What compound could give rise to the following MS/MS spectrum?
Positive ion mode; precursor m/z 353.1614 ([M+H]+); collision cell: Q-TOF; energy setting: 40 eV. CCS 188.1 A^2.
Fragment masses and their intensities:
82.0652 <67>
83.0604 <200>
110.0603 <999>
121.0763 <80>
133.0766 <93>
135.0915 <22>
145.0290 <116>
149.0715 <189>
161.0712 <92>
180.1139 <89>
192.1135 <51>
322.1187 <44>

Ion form [M+H]+; neutral M computed as 353.1614 - 1.0073 = 352.1541.
Exam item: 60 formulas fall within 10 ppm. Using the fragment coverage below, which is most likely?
C12H20N10OS -0.3 ppm, 100%
C16H21FN4O4 -1.6 ppm, 100%
C19H20N4O3 +1.7 ppm, 100%
Parsimony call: C19H20N4O3 (+1.7 ppm, RDBE 12) beats C12H20N10OS, which covers the fragments equally but needs more heteroatom kinds.
Fragment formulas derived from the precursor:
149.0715 C8H9N2O+, loss of C11H12N2O2
145.0290 C9H5O2+, loss of C10H16N4O
133.0766 C8H9N2+, loss of C11H12N2O3
110.0603 C6H8NO+, loss of C13H13N3O2
83.0604 C4H7N2+, loss of C15H14N2O3
Fragments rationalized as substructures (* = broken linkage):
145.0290 *C(=O)c1cc2ccccc2o1
110.0603 *CC1CC(=O)N(C)C1*
83.0604 *c1nccn1C
Verdict: N-{[(2R,3S)-1-methyl-2-(1-methyl-1H-imidazol-2-yl)-5-oxopyrrolidin-3-yl]methyl}-1-benzofuran-2-carboxamide, formula C19H20N4O3, SMILES CN1C(=O)CC(CNC(=O)c2cc3ccccc3o2)C1c1nccn1C.
